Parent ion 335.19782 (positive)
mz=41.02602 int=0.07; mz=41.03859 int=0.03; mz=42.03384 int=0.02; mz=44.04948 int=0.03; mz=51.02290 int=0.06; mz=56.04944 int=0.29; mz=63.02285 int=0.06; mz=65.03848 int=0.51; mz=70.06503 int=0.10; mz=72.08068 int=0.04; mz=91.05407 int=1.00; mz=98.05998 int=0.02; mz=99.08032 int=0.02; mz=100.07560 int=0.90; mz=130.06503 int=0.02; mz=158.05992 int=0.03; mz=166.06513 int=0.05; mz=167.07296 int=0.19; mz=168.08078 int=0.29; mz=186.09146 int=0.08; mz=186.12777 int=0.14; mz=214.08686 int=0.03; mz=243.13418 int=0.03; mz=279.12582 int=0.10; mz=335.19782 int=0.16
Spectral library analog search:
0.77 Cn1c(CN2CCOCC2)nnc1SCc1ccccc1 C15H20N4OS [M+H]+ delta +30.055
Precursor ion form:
[M+H]+
What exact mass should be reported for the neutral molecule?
334.1893
Which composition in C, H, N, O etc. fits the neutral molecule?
C18H26N2O4
Product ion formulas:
168.08078 C12H10N+; 100.07560 C5H10NO+; 91.05407 C7H7+; 65.03848 C5H5+; 56.04944 C3H6N+
Anyone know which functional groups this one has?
alcohol, tertiary amine, carbamate, benzene ring, piperidine, morpholine
Proposed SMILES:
O=C(OCc1ccccc1)N1CCCC(O)(CN2CCOCC2)C1
Instrument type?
Orbitrap ID-X, MSn scans merged into one pseudo-MS2
Energy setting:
stepped or merged NCE 20/30/40/60
